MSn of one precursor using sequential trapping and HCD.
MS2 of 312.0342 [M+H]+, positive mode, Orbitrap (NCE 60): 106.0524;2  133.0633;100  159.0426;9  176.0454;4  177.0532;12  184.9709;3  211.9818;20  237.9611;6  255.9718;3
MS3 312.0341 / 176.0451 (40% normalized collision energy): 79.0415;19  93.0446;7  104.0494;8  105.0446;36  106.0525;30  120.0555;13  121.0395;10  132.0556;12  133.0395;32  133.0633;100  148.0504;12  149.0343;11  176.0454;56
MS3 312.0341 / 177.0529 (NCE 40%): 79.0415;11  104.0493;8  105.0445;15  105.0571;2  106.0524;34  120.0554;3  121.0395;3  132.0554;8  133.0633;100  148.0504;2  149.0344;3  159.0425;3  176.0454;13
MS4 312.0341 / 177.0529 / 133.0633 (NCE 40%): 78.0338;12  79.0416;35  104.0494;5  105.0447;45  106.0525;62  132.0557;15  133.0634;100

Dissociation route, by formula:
C12H15BrN3O2+, minus C4H9Br gives C8H6N3O2+
C12H15BrN3O2+, minus C4H8Br gives C8H7N3O2+, minus CO2 gives C7H7N3+
{"formula": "C12H14BrN3O2", "smiles": "CC(C)(C)OC(=O)Nc1cc2cn[nH]c2cc1Br"}
